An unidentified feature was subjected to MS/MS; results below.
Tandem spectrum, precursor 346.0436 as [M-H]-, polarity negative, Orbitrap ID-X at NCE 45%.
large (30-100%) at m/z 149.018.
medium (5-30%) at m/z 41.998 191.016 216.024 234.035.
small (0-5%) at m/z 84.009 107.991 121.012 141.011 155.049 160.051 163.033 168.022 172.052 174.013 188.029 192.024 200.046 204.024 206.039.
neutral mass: 347.0495
diagnostic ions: 41.998 = cyanate
formula: C16H14ClN3O2S
rdbe: 11
groups: amide; alcohol; benzene ring; thiophene; pyrazole; aryl chloride
smiles: O=C(NCC(O)c1cccc(Cl)c1)c1cn[nH]c1-c1ccsc1
